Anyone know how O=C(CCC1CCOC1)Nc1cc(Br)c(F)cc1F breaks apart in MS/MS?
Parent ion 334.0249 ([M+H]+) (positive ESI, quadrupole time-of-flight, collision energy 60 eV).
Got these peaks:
178.931 : 100
205.941 : 51
83.050 : 33
127.023 : 27
79.054 : 9
81.070 : 7
77.039 : 7
81.033 : 4
100.012 : 3
67.056 : 3
85.029 : 3
